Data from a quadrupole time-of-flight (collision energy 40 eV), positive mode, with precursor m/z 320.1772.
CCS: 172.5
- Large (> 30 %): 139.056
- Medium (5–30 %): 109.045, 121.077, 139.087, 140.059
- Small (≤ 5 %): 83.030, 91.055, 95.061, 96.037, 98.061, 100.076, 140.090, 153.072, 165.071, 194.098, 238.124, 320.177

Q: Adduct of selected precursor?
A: [M+H]+
Q: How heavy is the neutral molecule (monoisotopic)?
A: 319.1696
Q: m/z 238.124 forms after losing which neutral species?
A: C4H6N2
Q: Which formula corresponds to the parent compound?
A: C17H22FN3O2
Q: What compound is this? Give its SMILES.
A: C1COC(Cn2cc(C)cn2)CN1Cc1cc(F)cc(OC)c1
